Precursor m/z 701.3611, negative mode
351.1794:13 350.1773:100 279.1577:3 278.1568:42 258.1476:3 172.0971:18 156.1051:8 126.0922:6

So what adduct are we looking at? [2M-H]-. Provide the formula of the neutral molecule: C19H26FNO4. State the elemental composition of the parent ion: C38H51F2N2O8-. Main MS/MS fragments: 350.1773 C19H25FNO4-, 172.0971 C8H14NO3-, 126.0922 C7H12NO-. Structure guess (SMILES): CC(CCc1ccccc1F)C(=O)N(CCC(=O)O)C1CCOCC1. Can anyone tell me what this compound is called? 3-[4-(2-fluorophenyl)-2-methyl-N-(oxan-4-yl)butanamido]propanoic acid. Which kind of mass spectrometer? Bruker timsTOF Pro 2. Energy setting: stepped 20/40/60 eV. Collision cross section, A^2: 265.3.
